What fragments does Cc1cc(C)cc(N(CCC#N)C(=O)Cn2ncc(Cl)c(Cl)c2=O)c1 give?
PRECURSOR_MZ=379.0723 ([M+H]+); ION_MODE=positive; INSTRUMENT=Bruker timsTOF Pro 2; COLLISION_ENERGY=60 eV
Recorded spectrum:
# peak_mz|height %|label
84.984|5|
94.945|8|
106.946|19|
120.961|5|
121.956|2|
122.940|6|
134.941|4|
148.968|2|C4H3Cl2N2+
149.952|53|
176.962|100|C5H3Cl2N2O+
Collision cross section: 182.2
